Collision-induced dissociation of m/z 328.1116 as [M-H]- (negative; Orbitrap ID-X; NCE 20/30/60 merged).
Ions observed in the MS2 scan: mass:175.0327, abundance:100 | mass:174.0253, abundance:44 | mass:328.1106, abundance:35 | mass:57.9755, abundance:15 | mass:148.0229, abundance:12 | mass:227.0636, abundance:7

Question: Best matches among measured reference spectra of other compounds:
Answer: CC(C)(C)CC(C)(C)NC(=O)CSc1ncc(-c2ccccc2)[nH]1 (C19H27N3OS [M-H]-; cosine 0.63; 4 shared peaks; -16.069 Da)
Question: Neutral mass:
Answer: 329.1198
Question: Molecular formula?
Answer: C17H19N3O2S
Question: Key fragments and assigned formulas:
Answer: 227.0636 C13H11N2S-
Question: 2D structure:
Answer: C(CC(=O)NCCOC)c1csc2nc(-c3ccccc3)cn12
